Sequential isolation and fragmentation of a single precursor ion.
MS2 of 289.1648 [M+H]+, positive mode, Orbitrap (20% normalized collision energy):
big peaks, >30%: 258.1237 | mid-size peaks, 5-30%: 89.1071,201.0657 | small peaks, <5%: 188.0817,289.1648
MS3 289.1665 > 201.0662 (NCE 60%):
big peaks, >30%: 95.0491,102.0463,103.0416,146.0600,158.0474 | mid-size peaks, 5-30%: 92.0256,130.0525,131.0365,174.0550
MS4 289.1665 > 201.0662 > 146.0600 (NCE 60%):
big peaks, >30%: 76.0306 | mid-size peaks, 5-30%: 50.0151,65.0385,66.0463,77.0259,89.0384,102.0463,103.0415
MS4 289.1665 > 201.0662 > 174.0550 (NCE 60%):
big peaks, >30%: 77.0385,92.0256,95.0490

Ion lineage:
C15H21N4O2+ -(C4H12N2)-> C11H9N2O2+ -(C2HNO)-> C9H8NO+
C15H21N4O2+ -(C4H12N2)-> C11H9N2O2+ -(CHN)-> C10H8NO2+
formula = C15H20N4O2
smiles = O=C(c1cn[nH]c1-c1ccc(OC)cc1)N(C)CCNC
